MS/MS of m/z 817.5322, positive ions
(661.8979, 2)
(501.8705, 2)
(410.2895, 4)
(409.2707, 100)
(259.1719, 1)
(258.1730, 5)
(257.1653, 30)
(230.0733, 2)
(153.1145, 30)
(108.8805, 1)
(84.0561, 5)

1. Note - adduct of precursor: [2M+H]+
2. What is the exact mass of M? 408.2638
3. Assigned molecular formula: C23H32N6O
4. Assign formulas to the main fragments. 409.2707 C23H33N6O+; 258.1730 C14H20N5+; 257.1653 C16H21N2O+; 153.1145 C7H13N4+; 84.0561 C3H6N3+
5. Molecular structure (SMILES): Cn1cnnc1C1CCCN1C(=O)NC1CCC2CN(Cc3ccccc3)CC2C1
6. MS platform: Bruker timsTOF Pro 2
7. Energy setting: 40 eV
8. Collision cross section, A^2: 265.5
